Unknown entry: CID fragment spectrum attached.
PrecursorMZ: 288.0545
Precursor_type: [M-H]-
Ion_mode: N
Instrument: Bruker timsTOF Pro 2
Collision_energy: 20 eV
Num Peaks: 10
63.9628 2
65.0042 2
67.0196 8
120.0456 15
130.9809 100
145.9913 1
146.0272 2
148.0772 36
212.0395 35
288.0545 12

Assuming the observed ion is [M-H]-, M is 288.0545 + 1.0073 = 289.0618 Da.
Formula: C11H15NO6S, -0.8 ppm, RDBE 5 (one of 43 candidates at 10 ppm).
Assign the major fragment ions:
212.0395 C9H10NO3S-, loss of C2H4O3
130.9809 C4H3O3S-, loss of C7H11NO3
120.0456 C7H6NO-, loss of C4H8O5S
67.0196 C4H3O-, loss of C7H11NO5S
Substructures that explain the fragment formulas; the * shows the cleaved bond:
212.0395 *CC1(*)CCCN1S(=O)(=O)c1ccco1
130.9809 *S(=O)(=O)c1ccco1
67.0196 *c1ccco1
Thus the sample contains 1-(furan-2-sulfonyl)-2-(methoxymethyl)pyrrolidine-2-carboxylic acid (C11H15NO6S), drawn as COCC1(C(=O)O)CCCN1S(=O)(=O)c1ccco1.
